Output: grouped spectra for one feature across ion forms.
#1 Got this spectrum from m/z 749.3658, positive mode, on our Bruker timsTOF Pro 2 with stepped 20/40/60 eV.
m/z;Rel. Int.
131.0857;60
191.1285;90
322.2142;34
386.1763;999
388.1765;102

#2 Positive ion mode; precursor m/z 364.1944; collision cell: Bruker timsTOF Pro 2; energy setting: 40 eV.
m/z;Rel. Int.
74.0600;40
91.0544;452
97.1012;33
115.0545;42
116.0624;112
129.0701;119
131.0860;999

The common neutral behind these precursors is 363.1883 from 749.3658 as [2M+Na]+, 363.1871 from 364.1944 as [M+H]+.
Question: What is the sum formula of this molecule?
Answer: C20H29NO3S
Question: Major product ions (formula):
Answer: from the [M+H]+ precursor, 131.0860 C10H11+; 129.0701 C10H9+; 116.0624 C9H8+; 115.0545 C9H7+; 91.0544 C7H7+
Question: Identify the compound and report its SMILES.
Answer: CC1CCCCC1NC(=O)C(C)S(=O)(=O)Cc1ccccc1C1CC1
